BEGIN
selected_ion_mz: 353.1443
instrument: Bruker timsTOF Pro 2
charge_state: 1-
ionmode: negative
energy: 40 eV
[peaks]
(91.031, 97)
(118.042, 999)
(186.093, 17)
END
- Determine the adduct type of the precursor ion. [M-H]-
- Write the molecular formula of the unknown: C19H22N4OS
- Major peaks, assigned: 118.042 C6H4N3-
- Suggested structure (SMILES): CSCCC(NC(=O)CCc1ccccc1)c1nnc2ccccn12
